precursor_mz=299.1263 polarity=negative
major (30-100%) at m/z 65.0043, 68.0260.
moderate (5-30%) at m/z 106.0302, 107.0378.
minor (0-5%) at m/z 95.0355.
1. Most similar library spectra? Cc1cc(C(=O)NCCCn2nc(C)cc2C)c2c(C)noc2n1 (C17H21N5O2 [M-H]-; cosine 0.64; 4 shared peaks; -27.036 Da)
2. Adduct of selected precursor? [M-H]-
3. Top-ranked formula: C14H16N6O2
4. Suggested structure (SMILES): Cc1cc(C(=O)NCCCn2cncn2)c2c(C)noc2n1
5. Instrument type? Bruker timsTOF Pro 2
6. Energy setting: 60 eV
7. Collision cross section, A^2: 170.1
